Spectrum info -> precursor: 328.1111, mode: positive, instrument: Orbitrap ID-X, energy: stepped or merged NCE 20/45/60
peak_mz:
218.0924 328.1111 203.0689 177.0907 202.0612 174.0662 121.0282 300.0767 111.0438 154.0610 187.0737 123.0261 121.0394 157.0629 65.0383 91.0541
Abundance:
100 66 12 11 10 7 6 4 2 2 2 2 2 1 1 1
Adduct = [M+H]+
Formula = C17H17N3O2S
Precursor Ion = C17H18N3O2S+
Fragments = 218.0924 C11H12N3O2+, 203.0689 C10H9N3O2+, 202.0612 C10H8N3O2+, 174.0662 C9H8N3O+
Rdbe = 11
Smiles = COc1cc2ncnc(N3CCc4sccc4C3)c2cc1OC
